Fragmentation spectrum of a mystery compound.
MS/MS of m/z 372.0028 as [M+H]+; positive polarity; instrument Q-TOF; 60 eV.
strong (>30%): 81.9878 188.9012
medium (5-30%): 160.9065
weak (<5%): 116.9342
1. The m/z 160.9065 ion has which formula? C4H2BrS+
2. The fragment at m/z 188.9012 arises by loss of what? C8H13N3O2
3. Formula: C13H14BrN3O3S
4. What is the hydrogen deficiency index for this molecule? 8
5. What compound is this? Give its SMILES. c1(C)nnc(C2CC(OC)CN2C(=O)c2csc(Br)c2)o1
